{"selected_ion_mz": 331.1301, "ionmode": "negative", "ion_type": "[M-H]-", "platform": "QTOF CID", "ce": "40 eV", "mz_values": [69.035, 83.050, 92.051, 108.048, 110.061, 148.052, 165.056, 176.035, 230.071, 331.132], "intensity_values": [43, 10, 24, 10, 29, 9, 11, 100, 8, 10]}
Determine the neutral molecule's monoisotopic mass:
332.1372
List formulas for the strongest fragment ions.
176.035 C9H6NO3-; 165.056 C9H9O3-; 110.061 C6H8NO-; 108.048 C6H6NO-; 92.051 C6H6N-
Identify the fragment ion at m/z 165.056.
C9H9O3-
Determine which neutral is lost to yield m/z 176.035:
C8H13NO2
So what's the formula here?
C17H20N2O5
Assigned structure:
COC(=O)c1cc(CNC(=O)Cc2c(C)noc2C)ccc1OC
